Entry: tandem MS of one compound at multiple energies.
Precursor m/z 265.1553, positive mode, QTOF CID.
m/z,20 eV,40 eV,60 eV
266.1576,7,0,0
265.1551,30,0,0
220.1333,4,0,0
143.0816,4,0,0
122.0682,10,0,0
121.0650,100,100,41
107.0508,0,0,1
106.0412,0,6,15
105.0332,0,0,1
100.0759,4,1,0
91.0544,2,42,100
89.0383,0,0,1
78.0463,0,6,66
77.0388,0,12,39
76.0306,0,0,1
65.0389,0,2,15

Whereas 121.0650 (C8H9O+) is the most intense fragment under gentle conditions, 91.0544 (C7H7+) prevails under harsh ones.
In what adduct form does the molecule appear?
[M+H]+
What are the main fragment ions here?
121.0650 C8H9O+; 106.0412 C7H6O+; 91.0544 C7H7+; 78.0463 C6H6+; 77.0388 C6H5+; 65.0389 C5H5+
Top-ranked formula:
C14H20N2O3
SMILES:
COc1cccc(CN2CC(C)OC(C(N)=O)C2)c1
Which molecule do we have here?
(6R)-4-[(3-methoxyphenyl)methyl]-6-methylmorpholine-2-carboxamide
